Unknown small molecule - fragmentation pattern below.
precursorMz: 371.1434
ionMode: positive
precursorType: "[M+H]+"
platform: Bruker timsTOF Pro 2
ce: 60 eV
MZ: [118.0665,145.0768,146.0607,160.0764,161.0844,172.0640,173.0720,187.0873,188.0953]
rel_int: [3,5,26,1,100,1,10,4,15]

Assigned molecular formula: C20H22N2O3S. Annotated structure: CCc1cc(=O)c2cc(NS(=O)(=O)c3cccc(C(C)C)c3)ccc2[nH]1.
